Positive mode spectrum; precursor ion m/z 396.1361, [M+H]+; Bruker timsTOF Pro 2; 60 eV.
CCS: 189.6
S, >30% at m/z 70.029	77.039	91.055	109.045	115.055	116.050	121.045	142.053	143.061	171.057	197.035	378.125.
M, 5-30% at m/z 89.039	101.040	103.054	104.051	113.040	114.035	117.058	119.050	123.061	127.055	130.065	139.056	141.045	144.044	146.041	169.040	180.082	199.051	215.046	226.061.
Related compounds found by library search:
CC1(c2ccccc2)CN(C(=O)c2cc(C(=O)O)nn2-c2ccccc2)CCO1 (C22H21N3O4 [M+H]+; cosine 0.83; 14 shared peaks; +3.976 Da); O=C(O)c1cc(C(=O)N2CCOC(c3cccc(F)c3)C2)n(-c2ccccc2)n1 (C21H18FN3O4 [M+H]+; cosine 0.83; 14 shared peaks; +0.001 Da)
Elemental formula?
C21H18FN3O4
Write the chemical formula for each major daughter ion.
378.125 C21H17FN3O3+; 121.045 C8H6F+; 116.050 C8H6N+; 115.055 C9H7+; 109.045 C7H6F+
Tentative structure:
O=C(O)c1cc(C(=O)N2CCOC(c3ccccc3F)C2)n(-c2ccccc2)n1
